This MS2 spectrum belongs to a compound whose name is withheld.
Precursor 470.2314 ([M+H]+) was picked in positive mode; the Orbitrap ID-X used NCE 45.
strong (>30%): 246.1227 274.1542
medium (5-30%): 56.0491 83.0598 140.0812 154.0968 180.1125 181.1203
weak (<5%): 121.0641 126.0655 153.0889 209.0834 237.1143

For [M+H]+ the neutral molecule weighs 470.2314 - 1.0073 = 469.2241.
Of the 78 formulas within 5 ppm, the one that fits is C25H32ClN5O2 (-0.7 ppm, RDBE 12).
MS2 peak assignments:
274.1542 C15H20N3O2+, loss of C10H13ClN2
246.1227 C13H16N3O2+, loss of C12H17ClN2
180.1125 C9H14N3O+, loss of C16H19ClN2O
140.0812 C6H10N3O+, loss of C19H23ClN2O
83.0598 C4H7N2+, loss of C21H26ClN3O2
Bond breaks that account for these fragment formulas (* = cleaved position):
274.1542 *CCCn1nc(CC)n(CCOc2ccccc2)c1=O
246.1227 *Cn1nc(CC)n(CCOc2ccccc2)c1=O
180.1125 *CCCn1nc(CC)n(CC*)c1=O
83.0598 *N1CCN(*)CC1
The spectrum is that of nefazodone, C25H32ClN5O2, SMILES CCc1nn(CCCN2CCN(c3cccc(Cl)c3)CC2)c(=O)n1CCOc1ccccc1.
